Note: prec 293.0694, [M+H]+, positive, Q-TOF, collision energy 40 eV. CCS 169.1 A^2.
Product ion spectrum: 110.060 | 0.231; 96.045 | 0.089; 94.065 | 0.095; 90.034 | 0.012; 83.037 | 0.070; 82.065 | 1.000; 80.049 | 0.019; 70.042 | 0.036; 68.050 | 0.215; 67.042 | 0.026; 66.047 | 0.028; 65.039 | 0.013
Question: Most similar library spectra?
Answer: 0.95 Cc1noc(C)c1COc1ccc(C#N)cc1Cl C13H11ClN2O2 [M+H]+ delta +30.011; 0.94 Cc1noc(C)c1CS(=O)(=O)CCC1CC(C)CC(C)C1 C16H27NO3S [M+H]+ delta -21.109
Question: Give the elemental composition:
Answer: C14H13ClN2O3
Question: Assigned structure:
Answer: COc1cc(C#N)cc(Cl)c1OCc1c(C)noc1C
